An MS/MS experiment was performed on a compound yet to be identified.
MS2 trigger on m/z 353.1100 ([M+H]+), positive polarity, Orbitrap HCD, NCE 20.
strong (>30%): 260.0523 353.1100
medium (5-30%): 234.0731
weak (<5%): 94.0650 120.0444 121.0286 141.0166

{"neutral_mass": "352.1023", "precursor_ion": "C20H15F2N2O2+", "fragments": "260.0523 C14H8F2NO2+; 234.0731 C13H10F2NO+", "formula": "C20H14F2N2O2", "rdbe": "14", "groups": "amide, benzene ring, aryl fluoride", "smiles": "O=C(Nc1ccccc1)c1ccc(NC(=O)c2cc(F)ccc2F)cc1"}
